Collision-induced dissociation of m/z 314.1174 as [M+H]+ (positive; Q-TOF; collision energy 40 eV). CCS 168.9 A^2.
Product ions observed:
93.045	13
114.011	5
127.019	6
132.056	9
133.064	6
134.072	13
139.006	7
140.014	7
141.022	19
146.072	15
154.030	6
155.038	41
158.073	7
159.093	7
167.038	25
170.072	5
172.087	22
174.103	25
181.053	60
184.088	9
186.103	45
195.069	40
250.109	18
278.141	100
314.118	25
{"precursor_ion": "C16H17ClN5+", "formula": "C16H16ClN5", "smiles": "Clc1cnccc1N1CCCC(c2nnc3ccccn23)C1"}
